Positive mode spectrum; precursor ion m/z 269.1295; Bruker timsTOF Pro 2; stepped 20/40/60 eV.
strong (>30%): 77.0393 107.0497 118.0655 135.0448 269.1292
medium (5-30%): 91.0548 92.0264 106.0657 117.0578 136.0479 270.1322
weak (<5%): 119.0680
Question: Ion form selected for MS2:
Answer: [M+H]+
Question: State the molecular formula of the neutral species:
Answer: C16H16N2O2
Question: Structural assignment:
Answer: COc1cccc(C(=O)NC2CC2c2cccnc2)c1
